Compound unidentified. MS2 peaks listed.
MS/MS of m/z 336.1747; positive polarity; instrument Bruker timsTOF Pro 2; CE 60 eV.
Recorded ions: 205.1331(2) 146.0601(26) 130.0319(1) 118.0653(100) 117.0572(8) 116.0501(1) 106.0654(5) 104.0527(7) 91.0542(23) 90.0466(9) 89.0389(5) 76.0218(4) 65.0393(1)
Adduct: [M+H]+
Neutral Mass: 335.1667
Precursor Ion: C17H26N3O2S+
Formula: C17H25N3O2S
Name: 2-({4-[2-oxo-2-(thiomorpholin-4-yl)ethyl]phenyl}amino)-N-propylacetamide
Smiles: CCCNC(=O)CNc1ccc(CC(=O)N2CCSCC2)cc1
